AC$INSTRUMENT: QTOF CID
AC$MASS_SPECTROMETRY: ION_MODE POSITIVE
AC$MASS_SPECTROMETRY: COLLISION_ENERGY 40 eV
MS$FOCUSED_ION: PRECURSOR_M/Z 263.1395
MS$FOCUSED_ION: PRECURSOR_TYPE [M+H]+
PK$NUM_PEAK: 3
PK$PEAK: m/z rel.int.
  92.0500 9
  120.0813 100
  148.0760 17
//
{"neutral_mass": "262.1317", "formula": "C14H18N2O3", "fragments": "148.0760 C9H10NO+; 120.0813 C8H10N+; 92.0500 C6H6N+", "rdbe": "7", "name": "1-[4-(pyridin-2-yl)butanoyl]pyrrolidine-2-carboxylic acid", "smiles": "O=C(O)C1CCCN1C(=O)CCCc1ccccn1"}
